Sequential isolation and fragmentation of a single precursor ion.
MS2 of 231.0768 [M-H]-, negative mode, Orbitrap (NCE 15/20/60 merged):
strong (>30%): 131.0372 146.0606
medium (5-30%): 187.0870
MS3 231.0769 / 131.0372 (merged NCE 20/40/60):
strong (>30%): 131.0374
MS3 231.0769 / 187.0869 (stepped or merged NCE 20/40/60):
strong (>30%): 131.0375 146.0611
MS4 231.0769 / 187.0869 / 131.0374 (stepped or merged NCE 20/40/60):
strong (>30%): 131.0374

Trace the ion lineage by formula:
C12H11N2O3-, minus CO2 gives C11H11N2O-
Formula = C12H12N2O3
Smiles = c1cc(-n2nc(C(=O)O)cc2C)ccc1OC
